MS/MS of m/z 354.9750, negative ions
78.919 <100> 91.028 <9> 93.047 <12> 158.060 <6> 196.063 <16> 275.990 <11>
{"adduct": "[M-H]-", "neutral_mass": "355.9830", "formula": "C13H13BrN2O3S", "diagnostic_ions": "78.919 = bromide", "groups": "methoxy, sulfonamide, benzene ring, pyridine, aryl bromide", "smiles": "COc1cc(C)c(Br)cc1S(=O)(=O)Nc1ccccn1", "instrument": "Bruker timsTOF Pro 2", "collision_energy": "40 eV", "ccs": "168.0"}
